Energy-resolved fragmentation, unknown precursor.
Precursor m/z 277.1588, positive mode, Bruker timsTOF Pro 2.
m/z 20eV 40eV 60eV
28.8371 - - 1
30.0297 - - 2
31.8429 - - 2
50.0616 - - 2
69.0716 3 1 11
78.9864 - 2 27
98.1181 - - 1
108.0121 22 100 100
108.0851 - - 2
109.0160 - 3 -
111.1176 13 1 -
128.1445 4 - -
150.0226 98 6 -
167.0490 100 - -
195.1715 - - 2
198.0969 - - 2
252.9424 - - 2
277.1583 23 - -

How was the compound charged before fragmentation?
[M+H]+
What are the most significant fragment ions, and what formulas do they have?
150.0226 C4H8NO3S+; 111.1176 C8H15+; 108.0121 C2H6NO2S+; 78.9864 CH3O2S+; 69.0716 C5H9+
Formula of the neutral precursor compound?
C12H24N2O3S
Give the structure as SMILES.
CS(=O)(=O)NCCC(=O)NC1CCCCCCC1
